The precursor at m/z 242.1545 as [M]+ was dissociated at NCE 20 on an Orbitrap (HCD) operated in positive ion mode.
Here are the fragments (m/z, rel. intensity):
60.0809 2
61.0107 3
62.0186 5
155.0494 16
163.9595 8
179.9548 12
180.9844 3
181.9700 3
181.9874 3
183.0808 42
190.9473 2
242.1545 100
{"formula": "C16H20NO+", "precursor_ion": "C16H20NO+", "fragments": "183.0808 C13H11O+; 155.0494 C11H7O+", "diagnostic_ions": "60.0809 = protonated trimethylamine", "smiles": "C[N+](C)(C)CCC(=O)c1ccc2ccccc2c1", "name": "beta-NETA"}
